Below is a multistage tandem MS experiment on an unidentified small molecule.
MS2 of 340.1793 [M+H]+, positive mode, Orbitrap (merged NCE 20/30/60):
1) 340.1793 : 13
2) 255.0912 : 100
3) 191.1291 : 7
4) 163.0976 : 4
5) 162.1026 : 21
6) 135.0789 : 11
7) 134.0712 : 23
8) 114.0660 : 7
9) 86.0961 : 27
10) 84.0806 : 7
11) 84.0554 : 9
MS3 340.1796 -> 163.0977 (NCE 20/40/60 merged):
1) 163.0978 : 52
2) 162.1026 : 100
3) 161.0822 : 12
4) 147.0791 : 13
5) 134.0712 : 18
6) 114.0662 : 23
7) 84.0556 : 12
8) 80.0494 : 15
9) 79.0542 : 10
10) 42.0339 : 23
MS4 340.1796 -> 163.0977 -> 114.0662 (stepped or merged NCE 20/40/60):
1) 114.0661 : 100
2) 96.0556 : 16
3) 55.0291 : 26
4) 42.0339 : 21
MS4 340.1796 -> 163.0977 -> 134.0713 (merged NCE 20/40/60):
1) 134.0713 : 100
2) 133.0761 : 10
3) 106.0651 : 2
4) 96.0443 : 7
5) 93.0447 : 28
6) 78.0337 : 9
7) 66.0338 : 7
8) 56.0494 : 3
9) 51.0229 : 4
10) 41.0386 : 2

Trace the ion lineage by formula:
C15H26N5O2S+ -(C7H15NO2S)-> C8H11N4+ -(CH3N)-> C7H8N3+
FORMULA	C15H25N5O2S
SMILES	Cc1nc(C2CN(S(=O)(=O)N3CCCCC3)CC2C2CC2)n[nH]1
